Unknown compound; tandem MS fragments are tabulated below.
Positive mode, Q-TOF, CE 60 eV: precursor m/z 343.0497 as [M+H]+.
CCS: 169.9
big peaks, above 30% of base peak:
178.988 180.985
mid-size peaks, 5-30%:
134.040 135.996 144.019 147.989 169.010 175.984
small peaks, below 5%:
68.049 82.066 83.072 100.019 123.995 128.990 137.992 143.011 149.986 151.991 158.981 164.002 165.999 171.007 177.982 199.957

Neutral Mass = 342.0417
Precursor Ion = C12H15ClF3N2O2S+
Formula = C12H14ClF3N2O2S
Rdbe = 5
Smiles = NC1CCN(S(=O)(=O)c2ccc(Cl)cc2C(F)(F)F)CC1
